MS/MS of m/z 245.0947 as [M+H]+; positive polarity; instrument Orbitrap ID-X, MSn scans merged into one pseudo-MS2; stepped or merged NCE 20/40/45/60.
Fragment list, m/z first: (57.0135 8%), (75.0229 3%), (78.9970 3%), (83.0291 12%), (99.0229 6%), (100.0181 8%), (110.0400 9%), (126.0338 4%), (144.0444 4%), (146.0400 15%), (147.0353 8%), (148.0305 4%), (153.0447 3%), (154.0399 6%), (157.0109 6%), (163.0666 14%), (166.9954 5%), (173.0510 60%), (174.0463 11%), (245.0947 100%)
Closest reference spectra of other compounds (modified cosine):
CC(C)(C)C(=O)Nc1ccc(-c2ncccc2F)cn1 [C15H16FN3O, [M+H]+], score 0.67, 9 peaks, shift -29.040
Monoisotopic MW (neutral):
244.0873
Formula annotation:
C11H9FN6
What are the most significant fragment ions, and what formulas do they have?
110.0400 C6H5FN+, 75.0229 C6H3+
Hydrogen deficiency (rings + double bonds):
10
Give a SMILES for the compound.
c1cc(F)ccc1Nc1[nH]nc2ncnc(N)c12
